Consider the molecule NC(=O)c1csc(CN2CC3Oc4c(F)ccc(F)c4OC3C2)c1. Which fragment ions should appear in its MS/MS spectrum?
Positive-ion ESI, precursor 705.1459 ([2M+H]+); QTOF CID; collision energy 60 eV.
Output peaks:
m/z	rel_int	Annotation
140.0172	100
113.0061	8	C5H5OS+
142.0131	6
